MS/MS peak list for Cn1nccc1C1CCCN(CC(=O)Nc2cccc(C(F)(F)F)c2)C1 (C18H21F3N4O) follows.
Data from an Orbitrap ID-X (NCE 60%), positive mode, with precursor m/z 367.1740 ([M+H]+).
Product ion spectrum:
44.050  11 C2H6N+
70.065  100 C4H8N+
82.065  31 C5H8N+
83.073  6 C5H9N+
95.060  25 C5H7N2+
96.081  3 C6H10N+
109.076  20 C6H9N2+
135.092  12 C8H11N2+
149.107  5 C9H13N2+
174.053  7 C8H7F3N+
178.134  15 C10H16N3+
214.084  4
